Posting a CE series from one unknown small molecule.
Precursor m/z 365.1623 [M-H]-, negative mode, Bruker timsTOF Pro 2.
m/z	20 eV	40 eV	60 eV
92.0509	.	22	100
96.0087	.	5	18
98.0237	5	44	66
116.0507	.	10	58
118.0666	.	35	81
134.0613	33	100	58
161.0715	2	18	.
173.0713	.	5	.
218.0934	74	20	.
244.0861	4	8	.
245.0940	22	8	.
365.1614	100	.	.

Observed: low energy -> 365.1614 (C20H21N4O3-) base peak; high energy -> 92.0509 (C6H6N-) base peak.
1. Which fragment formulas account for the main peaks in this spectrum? 245.0940 C13H13N2O3-, 218.0934 C11H12N3O2-, 161.0715 C9H9N2O-, 134.0613 C8H8NO-, 118.0666 C8H8N-, 116.0507 C8H6N-, 98.0237 C4H4NO2-, 96.0087 C4H2NO2-
2. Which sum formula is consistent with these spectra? C20H22N4O3
3. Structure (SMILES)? CC(=O)Nc1ccc(CNC(=O)C2CC(=O)N(C)C2c2cccnc2)cc1
